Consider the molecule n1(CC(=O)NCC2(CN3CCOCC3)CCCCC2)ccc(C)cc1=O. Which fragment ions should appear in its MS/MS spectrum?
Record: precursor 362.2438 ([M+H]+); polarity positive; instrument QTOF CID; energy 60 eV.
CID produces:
Mz 94.066 Int 100 = C6H8N+, Mz 122.060 Int 84 = C7H8NO+, Mz 150.055 Int 24 = C8H8NO2+, Mz 92.050 Int 21 = C6H6N+, Mz 100.076 Int 5 = C5H10NO+, Mz 196.170 Int 3 = C12H22NO+, Mz 78.035 Int 2 = C5H4N+
Ion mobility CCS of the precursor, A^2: 183.2
